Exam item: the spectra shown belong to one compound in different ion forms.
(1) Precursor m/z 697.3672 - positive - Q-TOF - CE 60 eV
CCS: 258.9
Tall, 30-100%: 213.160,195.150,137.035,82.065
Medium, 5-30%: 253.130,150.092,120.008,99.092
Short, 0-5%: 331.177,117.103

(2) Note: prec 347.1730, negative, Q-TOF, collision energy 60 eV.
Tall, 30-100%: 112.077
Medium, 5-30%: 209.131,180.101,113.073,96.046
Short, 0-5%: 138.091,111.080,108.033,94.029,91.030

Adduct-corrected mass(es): 348.1800 from 697.3672 as [2M+H]+, 348.1803 from 347.1730 as [M-H]-.
Question: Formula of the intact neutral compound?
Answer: C17H24N4O4
Question: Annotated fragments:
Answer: from the [M-H]- precursor, 209.131 C11H17N2O2-, 180.101 C10H14NO2-, 113.073 C5H9N2O-, 112.077 C6H10NO-, 96.046 C5H6NO-
Question: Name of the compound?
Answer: rac-4-[(3R,4R)-4-cyclopentaneamido-3-hydroxypiperidine-1-carbonyl]-1H-pyrrole-2-carboxamide
Question: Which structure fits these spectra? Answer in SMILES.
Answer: NC(=O)c1cc(C(=O)N2CCC(NC(=O)C3CCCC3)C(O)C2)c[nH]1
